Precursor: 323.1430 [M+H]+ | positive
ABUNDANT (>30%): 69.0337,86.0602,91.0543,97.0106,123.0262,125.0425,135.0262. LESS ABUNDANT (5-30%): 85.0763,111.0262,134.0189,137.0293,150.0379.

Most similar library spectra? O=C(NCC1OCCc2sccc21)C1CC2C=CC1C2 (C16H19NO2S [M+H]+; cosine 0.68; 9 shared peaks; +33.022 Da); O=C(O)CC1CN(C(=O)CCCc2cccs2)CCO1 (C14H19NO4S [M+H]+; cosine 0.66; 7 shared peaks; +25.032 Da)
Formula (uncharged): C16H22N2O3S
Major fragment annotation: 135.0262 C8H7S+; 86.0602 C4H8NO+; 69.0337 C4H5O+
Anyone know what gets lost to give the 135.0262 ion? C8H16N2O3
Functional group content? amide; thiophene
What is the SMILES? c1cc2c(s1)CCOC2CNC(=O)CCCNC(=O)C1CC1
Instrument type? Bruker timsTOF Pro 2
Collision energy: 60 eV
CCS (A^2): 174.0
